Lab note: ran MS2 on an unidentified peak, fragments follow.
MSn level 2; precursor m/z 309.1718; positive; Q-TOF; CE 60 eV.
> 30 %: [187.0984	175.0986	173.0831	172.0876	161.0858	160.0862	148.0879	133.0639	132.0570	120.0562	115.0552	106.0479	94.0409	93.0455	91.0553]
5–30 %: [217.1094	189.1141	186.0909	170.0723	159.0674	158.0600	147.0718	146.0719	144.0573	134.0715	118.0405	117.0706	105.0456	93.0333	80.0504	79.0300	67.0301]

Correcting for [M+H]+, the parent compound comes out at 309.1718 - 1.0073 = 308.1645 Da.
Formula: C18H20N4O, +2.6 ppm, RDBE 11 (one of 24 candidates at 10 ppm).
Sub-formulas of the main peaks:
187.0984 C10H11N4+, loss of C8H10O
175.0986 C9H11N4+, loss of C9H10O
173.0831 C9H9N4+, loss of C9H12O
161.0858 C10H11NO+, loss of C8H10N3
160.0862 C9H10N3+, loss of C9H11NO
132.0570 C7H6N3+, loss of C11H15NO
115.0552 C9H7+, loss of C9H14N4O
Portions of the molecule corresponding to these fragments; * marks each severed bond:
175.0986 *CCN(*)c1cc(C#N)nc(CC)n1
173.0831 *CCN(*)c1cc(C#N)nc(CC)n1
132.0570 *c1cc(C#N)nc(CC)n1
115.0552 *CC(*)Cc1ccccc1
Output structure CCc1nc(C#N)cc(N2CCOCC2Cc2ccccc2)n1, formula C18H20N4O.
Mirror-image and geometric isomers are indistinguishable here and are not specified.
